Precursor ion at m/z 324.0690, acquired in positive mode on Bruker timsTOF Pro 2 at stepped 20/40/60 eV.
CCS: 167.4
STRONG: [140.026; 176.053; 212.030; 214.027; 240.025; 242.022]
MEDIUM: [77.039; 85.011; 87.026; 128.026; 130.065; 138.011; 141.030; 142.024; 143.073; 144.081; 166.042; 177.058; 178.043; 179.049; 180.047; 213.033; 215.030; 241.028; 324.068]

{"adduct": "[M+H]+", "formula": "C13H14ClN5OS", "smiles": "Cn1nnnc1SC1CCCN(c2ccccc2Cl)C1=O"}
